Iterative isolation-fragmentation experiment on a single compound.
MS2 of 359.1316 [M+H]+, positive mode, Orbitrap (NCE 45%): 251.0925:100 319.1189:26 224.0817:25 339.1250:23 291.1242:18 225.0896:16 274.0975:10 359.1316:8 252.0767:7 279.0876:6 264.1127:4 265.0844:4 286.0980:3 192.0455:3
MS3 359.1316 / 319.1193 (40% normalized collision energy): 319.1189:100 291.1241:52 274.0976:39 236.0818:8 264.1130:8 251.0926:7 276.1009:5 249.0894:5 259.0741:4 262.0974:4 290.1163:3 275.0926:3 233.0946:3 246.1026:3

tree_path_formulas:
C18H17F2N4O2+, minus F2H2 gives C18H15N4O2+
Formula: C18H16F2N4O2
Smiles: Cn1c(=O)[nH]c2ncc(-c3cccc(C(=O)NC4(C(F)F)CC4)c3)cc21
